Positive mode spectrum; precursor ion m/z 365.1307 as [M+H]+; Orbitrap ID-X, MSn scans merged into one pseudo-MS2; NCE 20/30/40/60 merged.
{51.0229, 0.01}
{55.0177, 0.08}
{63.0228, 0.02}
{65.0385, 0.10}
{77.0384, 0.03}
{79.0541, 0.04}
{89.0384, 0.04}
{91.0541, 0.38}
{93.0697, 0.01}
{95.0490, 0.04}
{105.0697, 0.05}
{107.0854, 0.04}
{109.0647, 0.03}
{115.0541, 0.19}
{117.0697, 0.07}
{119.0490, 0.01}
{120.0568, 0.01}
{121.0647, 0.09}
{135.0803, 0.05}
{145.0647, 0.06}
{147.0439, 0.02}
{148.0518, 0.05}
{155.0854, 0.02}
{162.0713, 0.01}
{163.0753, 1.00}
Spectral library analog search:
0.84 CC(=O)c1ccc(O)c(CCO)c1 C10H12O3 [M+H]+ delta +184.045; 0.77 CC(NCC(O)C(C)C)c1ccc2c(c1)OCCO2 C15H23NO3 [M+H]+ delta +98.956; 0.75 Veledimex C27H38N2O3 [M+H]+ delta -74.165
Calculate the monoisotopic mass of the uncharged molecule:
364.1235
Neutral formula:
C18H18F2N2O4
Fragmentation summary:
163.0753 C10H11O2+, 121.0647 C8H9O+, 117.0697 C9H9+, 115.0541 C9H7+, 91.0541 C7H7+
How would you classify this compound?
Benzene and substituted derivatives / Phenylacetamides
Structure, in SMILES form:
CCc1c(C(=O)NNC(=O)C(O)c2cc(F)cc(F)c2)ccc(O)c1C
